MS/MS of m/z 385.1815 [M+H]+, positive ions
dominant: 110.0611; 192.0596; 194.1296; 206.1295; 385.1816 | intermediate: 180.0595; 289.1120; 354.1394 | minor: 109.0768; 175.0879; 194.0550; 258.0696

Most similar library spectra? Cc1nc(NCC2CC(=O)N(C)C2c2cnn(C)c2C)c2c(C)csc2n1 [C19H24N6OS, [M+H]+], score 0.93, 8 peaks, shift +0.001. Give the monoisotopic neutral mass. 384.1732. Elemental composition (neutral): C19H24N6OS. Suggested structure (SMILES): CCc1nc(NCC2CC(=O)N(C)C2c2cnn(C)c2C)c2ccsc2n1. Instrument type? Bruker timsTOF Pro 2. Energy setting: 20 eV. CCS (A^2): 195.6.
